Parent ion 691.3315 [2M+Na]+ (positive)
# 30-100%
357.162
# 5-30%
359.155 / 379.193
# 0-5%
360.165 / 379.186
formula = C18H26N2O2S
precursor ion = C36H52N4NaO4S2+
instrument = Bruker timsTOF Pro 2
collision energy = 20 eV
ccs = 251.6
